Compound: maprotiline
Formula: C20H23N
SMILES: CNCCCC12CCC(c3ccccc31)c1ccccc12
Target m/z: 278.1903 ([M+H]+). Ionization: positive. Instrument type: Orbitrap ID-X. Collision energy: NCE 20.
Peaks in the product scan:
BIG PEAKS (above 30% of base peak): 278.1901 [C20H24N+],250.1587 [C18H20N+]
MID-SIZE PEAKS (5-30%): 117.0698 [C9H9+]
SMALL PEAKS (below 5%): 169.1011 [C13H13+],219.1167 [C17H15+],247.1478 [C19H19+]
